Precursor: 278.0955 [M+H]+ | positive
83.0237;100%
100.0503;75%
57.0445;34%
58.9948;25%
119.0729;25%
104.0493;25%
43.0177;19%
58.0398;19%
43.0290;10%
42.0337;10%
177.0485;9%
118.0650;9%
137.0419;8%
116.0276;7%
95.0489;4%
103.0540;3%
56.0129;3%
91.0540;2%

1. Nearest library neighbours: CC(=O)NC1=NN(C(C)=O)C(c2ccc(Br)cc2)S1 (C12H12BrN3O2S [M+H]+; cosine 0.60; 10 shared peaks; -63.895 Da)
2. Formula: C13H15N3O2S
3. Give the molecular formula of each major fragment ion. 119.0729 C8H9N+; 100.0503 C3H6N3O+; 83.0237 C3H3N2O+; 58.9948 C2H3S+; 57.0445 C2H5N2+
4. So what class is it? Benzenoids > Benzene and substituted derivatives
5. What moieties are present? amide, thioether, benzene ring
6. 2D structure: CC(=O)NC1=NN(C(C)=O)C(C)(c2ccccc2)S1
7. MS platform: Orbitrap ID-X
8. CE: NCE 60
